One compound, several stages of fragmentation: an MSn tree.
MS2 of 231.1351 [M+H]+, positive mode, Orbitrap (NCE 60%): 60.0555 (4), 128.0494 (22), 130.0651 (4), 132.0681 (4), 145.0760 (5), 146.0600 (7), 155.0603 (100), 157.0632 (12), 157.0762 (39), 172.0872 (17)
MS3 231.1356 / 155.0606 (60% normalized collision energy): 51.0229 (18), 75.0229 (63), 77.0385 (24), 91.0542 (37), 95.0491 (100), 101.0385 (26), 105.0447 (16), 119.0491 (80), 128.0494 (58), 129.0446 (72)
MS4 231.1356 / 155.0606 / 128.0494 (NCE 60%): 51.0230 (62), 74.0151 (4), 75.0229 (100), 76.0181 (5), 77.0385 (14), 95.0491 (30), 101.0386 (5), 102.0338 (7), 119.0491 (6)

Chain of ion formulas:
C11H15N6+, minus CH8N4 gives C10H7N2+, minus CHN gives C9H6N+
FORMULA: C11H14N6
SMILES: N=C(N)c1cccc2c1CCC2=NN=C(N)N
NAME: Sardomozide
